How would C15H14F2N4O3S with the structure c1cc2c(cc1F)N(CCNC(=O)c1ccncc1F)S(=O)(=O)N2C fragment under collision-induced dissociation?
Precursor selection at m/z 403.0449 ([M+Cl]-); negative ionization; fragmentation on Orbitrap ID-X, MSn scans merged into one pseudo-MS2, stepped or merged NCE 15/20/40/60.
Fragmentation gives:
91.0302; I=145 = C5H3N2-
102.0224; I=208 = C6H2N2-
117.0460; I=50 = C7H5N2-
122.0287; I=134
135.0363; I=300 = C7H4FN2-
185.9905; I=207
201.0137; I=1000
403.0441; I=78
